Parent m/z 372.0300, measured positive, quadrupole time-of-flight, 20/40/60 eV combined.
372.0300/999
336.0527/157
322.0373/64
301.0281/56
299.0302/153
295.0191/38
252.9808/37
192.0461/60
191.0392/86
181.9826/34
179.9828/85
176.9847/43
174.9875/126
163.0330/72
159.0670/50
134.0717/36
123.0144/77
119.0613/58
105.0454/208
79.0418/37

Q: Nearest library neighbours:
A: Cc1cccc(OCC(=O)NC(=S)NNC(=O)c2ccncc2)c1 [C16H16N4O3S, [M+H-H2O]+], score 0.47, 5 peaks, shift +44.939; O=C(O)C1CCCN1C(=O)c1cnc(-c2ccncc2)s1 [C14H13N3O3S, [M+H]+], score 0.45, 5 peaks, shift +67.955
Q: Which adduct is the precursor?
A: [M+H]+
Q: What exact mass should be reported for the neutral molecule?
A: 371.0219
Q: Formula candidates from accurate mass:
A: C9H6F5N7O2S (+0.9 ppm), C10H11F2N3O8S (-2.1 ppm), C14H9ClF3N5S (+2.1 ppm), C14H6ClF4N5O (+8.1 ppm); 163 CHNOPSFCl formulas within 10 ppm
Q: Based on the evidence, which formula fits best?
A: C14H9ClF3N5S
Q: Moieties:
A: pyridine; trifluoromethyl; aryl chloride
Q: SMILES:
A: Cn1c(Sc2ncc(C(F)(F)F)cc2Cl)nnc1-c1ccncc1
